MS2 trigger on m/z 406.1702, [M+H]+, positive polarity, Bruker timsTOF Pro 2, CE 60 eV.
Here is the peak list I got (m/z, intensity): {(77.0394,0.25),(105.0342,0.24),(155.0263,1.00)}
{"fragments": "155.0263 C8H8ClO+", "formula": "C21H25ClFN3O2", "groups": "amide, methoxy, secondary amine, aniline nitrogen, benzene ring, piperazine, aryl fluoride", "smiles": "COc1ccc(CNCCC(=O)N2CCN(c3ccc(F)cc3)CC2)cc1Cl"}
